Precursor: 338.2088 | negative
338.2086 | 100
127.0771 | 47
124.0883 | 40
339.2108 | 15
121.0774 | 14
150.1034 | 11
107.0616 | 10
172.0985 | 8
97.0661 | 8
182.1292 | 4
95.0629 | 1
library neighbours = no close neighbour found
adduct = [M-H]-
candidate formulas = C17H29N3O4 (+0.8 ppm), C12H30ClN7O2 (+3.3 ppm), C15H34NO5P (-4.1 ppm), C17H30ClN5 (-8.5 ppm), C14H33N3O4S (-9.1 ppm); 24 CHNOPSFCl formulas within 10 ppm
formula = C17H29N3O4
fragments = 182.1292 C9H16N3O-, 172.0985 C8H14NO3-, 150.1034 C8H12N3-, 127.0771 C7H11O2-, 124.0883 C6H10N3-, 121.0774 C7H9N2-, 107.0616 C6H7N2-, 97.0661 C6H9O-
smiles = COCCn1nc(C)c(CNC(=O)C(C)(O)C2CCOCC2)c1C
instrument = Bruker timsTOF Pro 2
collision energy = stepped 20/40/60 eV
ccs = 184.2
